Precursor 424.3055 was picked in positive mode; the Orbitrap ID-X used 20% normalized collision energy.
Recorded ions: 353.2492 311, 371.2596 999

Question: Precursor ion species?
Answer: [M+NH4]+
Question: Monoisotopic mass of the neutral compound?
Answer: 406.2719
Question: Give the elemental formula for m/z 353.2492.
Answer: C24H33O2+
Question: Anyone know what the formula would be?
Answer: C24H38O5
Question: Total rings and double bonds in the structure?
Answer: 6
Question: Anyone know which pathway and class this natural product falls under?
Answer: Terpenoids; Steroids
Question: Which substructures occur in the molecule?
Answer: carboxylic acid, ketone, alcohol, steroid-type tetracycle
Question: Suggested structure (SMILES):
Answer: CC(CCC(=O)O)C1CCC2C3C(O)CC4CC(=O)CCC4(C)C3CC(O)C12C
Question: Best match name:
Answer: 7 alpha,12alpha-Dihydroxy-3-ketocholanic acid
Question: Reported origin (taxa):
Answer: Pimelobacter simplex
